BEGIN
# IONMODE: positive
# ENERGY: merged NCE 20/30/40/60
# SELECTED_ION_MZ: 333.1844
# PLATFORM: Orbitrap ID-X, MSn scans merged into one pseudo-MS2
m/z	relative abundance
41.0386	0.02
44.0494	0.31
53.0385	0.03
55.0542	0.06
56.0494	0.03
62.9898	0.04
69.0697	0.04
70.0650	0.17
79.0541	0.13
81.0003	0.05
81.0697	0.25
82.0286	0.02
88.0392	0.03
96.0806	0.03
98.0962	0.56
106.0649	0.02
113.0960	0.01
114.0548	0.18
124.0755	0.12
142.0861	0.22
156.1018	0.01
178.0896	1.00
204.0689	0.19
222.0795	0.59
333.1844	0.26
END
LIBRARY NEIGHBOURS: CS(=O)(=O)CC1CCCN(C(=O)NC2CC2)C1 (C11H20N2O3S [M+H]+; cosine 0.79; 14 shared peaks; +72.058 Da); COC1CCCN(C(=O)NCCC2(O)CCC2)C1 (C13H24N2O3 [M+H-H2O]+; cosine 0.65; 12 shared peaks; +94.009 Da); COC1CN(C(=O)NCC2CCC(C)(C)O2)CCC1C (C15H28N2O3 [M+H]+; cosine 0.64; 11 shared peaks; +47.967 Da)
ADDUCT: [M+H]+
FORMULA: C15H28N2O4S
SMILES: CS(=O)(=O)C1CCCN(C(=O)NCCC2CCOCC2)CC1
